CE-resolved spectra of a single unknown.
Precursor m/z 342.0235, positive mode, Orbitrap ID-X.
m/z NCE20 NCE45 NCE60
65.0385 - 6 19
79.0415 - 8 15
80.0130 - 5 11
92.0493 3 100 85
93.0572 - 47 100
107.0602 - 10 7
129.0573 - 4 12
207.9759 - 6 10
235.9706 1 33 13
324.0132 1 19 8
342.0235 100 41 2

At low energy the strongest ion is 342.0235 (C16H13BrN3O+), but at high energy 93.0572 (C6H7N+) outgrows it.
- Name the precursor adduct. [M+H]+
- Key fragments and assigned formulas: 324.0132 C16H11BrN3+; 93.0572 C6H7N+; 92.0493 C6H6N+; 80.0130 C4H2NO+; 79.0415 C5H5N+
- Write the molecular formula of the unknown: C16H12BrN3O
- Structural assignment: O=c1ccc(-c2cccc(Br)c2)nn1Cc1cccnc1
